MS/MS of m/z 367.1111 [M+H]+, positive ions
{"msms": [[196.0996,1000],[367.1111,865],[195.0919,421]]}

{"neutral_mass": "366.1038", "candidate_formulas": "C20H18N2O3S (0.0 ppm), C10H14ClF3N10 (-1.4 ppm), C28H14O (-1.8 ppm), C17H25ClF2S2 (-4.4 ppm); 66 CHNOPSFCl formulas within 5 ppm", "formula": "C20H18N2O3S", "fragments": "195.0919 C13H11N2+", "smiles": "C(=Cc1ccncc1)c1ccccc1NS(=O)(=O)c1ccc(OC)cc1", "instrument": "Orbitrap ID-X", "collision_energy": "NCE 20%"}
